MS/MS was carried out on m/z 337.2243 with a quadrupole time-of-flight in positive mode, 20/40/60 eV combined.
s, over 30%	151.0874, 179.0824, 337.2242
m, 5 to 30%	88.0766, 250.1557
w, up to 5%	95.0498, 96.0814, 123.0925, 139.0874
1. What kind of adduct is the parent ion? [M+H]+
2. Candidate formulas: C14H29FN4O4 (-0.8 ppm), C17H28N4O3 (+2.6 ppm), C12H29ClN8O (+5.2 ppm), C17H28F4N2 (-5.5 ppm); 18 CHNOPSFCl formulas within 10 ppm
3. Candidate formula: C17H28N4O3
4. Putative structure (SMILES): CC(C)c1cc(=O)n(CC(=O)NCC(C)(C)N2CCOCC2)cn1
